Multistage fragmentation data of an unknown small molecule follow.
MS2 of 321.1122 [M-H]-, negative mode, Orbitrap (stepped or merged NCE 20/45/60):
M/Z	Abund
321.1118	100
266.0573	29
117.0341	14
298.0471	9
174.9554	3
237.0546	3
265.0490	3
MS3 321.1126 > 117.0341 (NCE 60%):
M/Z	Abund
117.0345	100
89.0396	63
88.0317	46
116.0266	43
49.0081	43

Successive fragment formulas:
C20H17O4- -(C12H12O3)-> C8H5O-
1. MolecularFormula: C20H18O4
2. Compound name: Licoflavone A
3. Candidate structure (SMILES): CC(C)=CCc1cc2c(=O)cc(-c3ccc(O)cc3)oc2cc1O
